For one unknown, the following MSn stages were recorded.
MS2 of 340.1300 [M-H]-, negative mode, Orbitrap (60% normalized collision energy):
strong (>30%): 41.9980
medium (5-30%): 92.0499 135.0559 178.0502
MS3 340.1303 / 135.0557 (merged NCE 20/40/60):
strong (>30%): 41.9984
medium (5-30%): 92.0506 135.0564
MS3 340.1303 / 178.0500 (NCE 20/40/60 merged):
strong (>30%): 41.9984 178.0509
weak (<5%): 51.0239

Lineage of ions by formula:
C18H18N3O4-, minus C11H11NO3 gives C7H7N2O-
C18H18N3O4-, minus C9H10N2O gives C9H8NO3-
Formula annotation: C18H19N3O4. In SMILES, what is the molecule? Cc1ccc(C(=O)NCCNC(=O)c2ccc3c(c2)OCCO3)cn1. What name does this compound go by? N-{2-[(2,3-dihydro-1,4-benzodioxin-6-ylcarbonyl)amino]ethyl}-6-methylpyridine-3-carboxamide.
